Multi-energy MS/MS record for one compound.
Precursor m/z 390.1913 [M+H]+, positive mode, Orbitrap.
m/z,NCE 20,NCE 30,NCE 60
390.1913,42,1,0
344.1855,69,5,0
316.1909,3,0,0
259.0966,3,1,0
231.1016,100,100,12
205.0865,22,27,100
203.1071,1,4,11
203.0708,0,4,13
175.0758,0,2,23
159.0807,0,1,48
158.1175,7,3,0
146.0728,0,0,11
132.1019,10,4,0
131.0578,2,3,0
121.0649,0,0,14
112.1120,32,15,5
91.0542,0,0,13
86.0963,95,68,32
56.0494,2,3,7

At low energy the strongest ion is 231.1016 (C14H15O3+), but at high energy 205.0865 (C12H13O3+) outgrows it.
Q: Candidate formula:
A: C21H27NO6
Q: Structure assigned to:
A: EiM07-16861
Q: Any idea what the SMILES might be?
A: CC(C)CC(NC(=O)C(C)Oc1ccc2c(CC)cc(=O)oc2c1C)C(=O)O
